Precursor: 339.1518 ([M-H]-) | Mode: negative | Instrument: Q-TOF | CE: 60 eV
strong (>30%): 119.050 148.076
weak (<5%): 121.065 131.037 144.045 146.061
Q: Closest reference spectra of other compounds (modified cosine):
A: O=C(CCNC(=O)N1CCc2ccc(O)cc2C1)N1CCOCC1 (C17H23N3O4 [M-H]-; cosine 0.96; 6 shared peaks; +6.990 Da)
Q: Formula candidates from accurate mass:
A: C20H21FN2O2 (+1.1 ppm), C18H26FO3P (-3.8 ppm), C15H30ClO4P (+6.0 ppm), C16H27ClF2O3 (-7.7 ppm); 44 CHNOPSFCl formulas within 10 ppm
Q: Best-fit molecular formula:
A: C20H21FN2O2
Q: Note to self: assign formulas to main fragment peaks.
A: 148.076 C9H10NO-, 146.061 C9H8NO-, 119.050 C8H7O-
Q: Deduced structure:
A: O=C(NC1CC(c2ccccc2F)C1)N1CCc2ccc(O)cc2C1
Q: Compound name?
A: 7-hydroxy-N-[(1r,3r)-3-(2-fluorophenyl)cyclobutyl]-1,2,3,4-tetrahydroisoquinoline-2-carboxamide
